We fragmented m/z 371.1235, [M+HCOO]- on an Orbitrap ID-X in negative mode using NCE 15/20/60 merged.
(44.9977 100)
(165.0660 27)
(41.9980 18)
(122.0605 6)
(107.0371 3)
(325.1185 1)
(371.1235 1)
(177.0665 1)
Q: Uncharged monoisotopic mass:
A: 326.1267
Q: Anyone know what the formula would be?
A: C18H18N2O4
Q: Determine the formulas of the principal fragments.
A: 165.0660 C8H9N2O2-, 122.0605 C7H8NO-, 41.9980 CNO-
Q: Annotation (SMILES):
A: COc1cccc(NC(=O)NCC(c2ccco2)c2ccco2)c1
Q: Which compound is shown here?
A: 1-(2,2-di(furan-2-yl)ethyl)-3-(3-methoxyphenyl)urea
